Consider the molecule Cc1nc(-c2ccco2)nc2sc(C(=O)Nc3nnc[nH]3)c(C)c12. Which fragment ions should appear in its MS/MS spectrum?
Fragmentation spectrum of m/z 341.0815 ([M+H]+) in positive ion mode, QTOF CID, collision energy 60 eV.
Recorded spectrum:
94.996 | 34
109.011 | 22
111.031 | 13
136.022 | 68
155.061 | 11
168.069 | 24
169.076 | 40
170.084 | 14
187.033 | 30
188.041 | 80
197.072 | 18
200.041 | 17
201.049 | 76
202.056 | 100
203.064 | 84
229.044 | 80
231.059 | 10
CCS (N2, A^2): 177.9
